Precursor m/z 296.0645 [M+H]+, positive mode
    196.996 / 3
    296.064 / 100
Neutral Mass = 295.0572
Formula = C14H18BrNO
Groups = benzene ring; aryl bromide
Smiles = CC1(C)COC(C(C)(C)c2ccc(Br)cc2)=N1
Instrument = Orbitrap ID-X
Collision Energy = NCE 20
